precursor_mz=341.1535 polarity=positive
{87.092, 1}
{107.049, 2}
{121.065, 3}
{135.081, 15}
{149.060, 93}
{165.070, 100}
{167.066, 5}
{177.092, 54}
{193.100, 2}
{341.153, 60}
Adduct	[M+H]+
Formula	C16H24N2O4S
Precursor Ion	C16H25N2O4S+
Groups	amide, sulfonamide, benzene ring, piperazine
Smiles	C(Cc1ccccc1OCC)C(=O)N1CCN(S(C)(=O)=O)CC1
Instrument	Bruker timsTOF Pro 2
Collision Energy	20 eV
Ccs	176.3
